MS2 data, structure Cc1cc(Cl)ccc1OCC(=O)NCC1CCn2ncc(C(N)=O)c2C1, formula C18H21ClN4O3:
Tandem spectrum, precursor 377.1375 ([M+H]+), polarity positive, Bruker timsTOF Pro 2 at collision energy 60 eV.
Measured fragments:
INTENSE (over 30%) at m/z 147.056.
MODERATE (5 to 30%) at m/z 186.066, 161.071, 160.063, 145.040, 132.068, 119.061, 109.040, 103.054, 92.050.
FAINT (up to 5%) at m/z 200.082, 176.082, 173.070, 159.055, 131.061, 125.016, 106.065, 78.046, 77.038, 76.030.
CCS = 192.7
